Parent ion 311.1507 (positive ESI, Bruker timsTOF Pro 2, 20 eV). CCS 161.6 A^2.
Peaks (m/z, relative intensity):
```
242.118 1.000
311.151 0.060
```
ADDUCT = [M+H]+
FORMULA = C17H18N4O2
PRECURSOR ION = C17H19N4O2+
FRAGMENTS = 242.118 C15H16NO2+
RDBE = 11
SMILES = O=C(Cc1coc2ccccc12)N1CCCC1Cn1cncn1
